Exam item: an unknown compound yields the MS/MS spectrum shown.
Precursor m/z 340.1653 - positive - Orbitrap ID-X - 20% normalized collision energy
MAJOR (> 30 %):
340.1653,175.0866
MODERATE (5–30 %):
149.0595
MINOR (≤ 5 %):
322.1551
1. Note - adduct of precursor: [M+H]+
2. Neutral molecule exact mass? 339.1583
3. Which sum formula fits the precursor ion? C19H22N3O3+
4. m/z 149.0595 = C9H9O2+
5. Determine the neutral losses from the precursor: H2O (water) to 322.1551
6. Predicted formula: C19H21N3O3
7. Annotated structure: CCOc1ccccc1C(=O)NCCc1nc(-c2ccco2)cn1C
